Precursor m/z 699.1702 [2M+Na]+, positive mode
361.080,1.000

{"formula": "C16H16F2N2O2S", "instrument": "Bruker timsTOF Pro 2", "collision_energy": "40 eV", "ccs": "245.7"}
